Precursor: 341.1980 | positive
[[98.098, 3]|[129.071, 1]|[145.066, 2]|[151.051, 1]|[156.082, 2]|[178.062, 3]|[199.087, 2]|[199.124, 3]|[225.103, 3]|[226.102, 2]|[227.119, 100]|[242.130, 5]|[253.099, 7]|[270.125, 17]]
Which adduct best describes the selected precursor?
[M+H]+
Give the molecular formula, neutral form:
C19H24N4O2
2D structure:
Cc1ccc(C2NC(=O)NC3=C2C(=O)N(CCN2CCCC2)C3)cc1
Which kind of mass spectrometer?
Bruker timsTOF Pro 2
Which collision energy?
40 eV
Collision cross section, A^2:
185.8
